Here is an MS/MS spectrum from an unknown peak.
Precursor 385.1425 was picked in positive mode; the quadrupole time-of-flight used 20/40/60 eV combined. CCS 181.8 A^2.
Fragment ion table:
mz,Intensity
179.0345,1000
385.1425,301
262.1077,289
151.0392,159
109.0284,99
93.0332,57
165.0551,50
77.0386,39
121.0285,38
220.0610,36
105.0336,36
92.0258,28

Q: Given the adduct [M+H]+, what is the neutral mass? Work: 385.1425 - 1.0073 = 384.1352 Da.
Mass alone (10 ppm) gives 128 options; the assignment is C17H24N2O6S, error -0.7 ppm, RDBE 7.
Fragments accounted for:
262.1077 C14H16NO4+, loss of C3H9NO2S
179.0345 C9H7O4+, loss of C8H18N2O2S
165.0551 C9H9O3+, loss of C8H16N2O3S
151.0392 C8H7O3+, loss of C9H18N2O3S
121.0285 C7H5O2+, loss of C10H20N2O4S
93.0332 C6H5O+, loss of C11H20N2O5S
77.0386 C6H5+, loss of C11H20N2O6S; phenyl
So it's CCS(=O)(=O)N(C)C1CCN(C(=O)c2cccc(OCC(=O)O)c2)CC1, which fits C17H24N2O6S.
